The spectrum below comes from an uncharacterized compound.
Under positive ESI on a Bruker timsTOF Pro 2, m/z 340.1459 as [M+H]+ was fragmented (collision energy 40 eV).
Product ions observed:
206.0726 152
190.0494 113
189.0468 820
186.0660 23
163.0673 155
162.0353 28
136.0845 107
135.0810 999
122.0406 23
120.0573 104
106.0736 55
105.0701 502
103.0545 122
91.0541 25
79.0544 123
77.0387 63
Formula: C19H18FN3O2
Rdbe: 12
Groups: amide; methoxy; benzene ring; pyrazole; aryl fluoride
Smiles: COc1cccc(C(C)NC(=O)c2c[nH]nc2-c2ccccc2F)c1
